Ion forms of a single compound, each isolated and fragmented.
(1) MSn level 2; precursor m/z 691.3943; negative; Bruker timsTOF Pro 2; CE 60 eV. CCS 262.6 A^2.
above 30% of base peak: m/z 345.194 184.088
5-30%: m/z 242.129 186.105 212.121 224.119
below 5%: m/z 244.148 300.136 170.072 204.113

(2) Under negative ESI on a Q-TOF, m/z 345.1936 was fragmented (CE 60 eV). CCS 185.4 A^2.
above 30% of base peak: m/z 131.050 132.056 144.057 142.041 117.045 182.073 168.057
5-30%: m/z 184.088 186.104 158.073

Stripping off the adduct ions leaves 346.2008 from 691.3943 as [2M-H]-, 346.2009 from 345.1936 as [M-H]-.
Suggest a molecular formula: C18H26N4O3
Main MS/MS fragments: from the [2M-H]- precursor, 345.194 C18H25N4O3-, 242.129 C14H16N3O-, 212.121 C13H14N3-, 186.105 C11H12N3-, 184.088 C11H10N3-
Any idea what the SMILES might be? CN(C)C(=O)COCC1CN(c2nc3ccccc3[nH]2)CC(C)(C)O1
